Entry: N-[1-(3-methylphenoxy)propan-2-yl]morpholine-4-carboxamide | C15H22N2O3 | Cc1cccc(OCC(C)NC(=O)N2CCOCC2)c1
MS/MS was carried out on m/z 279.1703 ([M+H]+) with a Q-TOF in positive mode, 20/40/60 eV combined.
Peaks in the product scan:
| m/z | rel. int. | ion |
|---|---|---|
| 70.0296 | 16 | C3H4NO+ |
| 88.0766 | 12 | C4H10NO+ |
| 114.0557 | 41 | C5H8NO2+ |
| 171.1137 | 100 | C8H15N2O2+ |
| 279.1713 | 13 | C15H23N2O3+ |
